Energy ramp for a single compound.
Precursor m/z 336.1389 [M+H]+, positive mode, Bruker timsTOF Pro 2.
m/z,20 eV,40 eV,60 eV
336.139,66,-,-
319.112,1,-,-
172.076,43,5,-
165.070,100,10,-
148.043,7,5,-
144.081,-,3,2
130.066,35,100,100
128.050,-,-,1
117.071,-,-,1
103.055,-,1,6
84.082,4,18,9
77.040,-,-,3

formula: C16H21N3O3S
smiles: c1c[nH]c2ccc(CCC(=O)N3CCCC(S(N)(=O)=O)C3)cc12
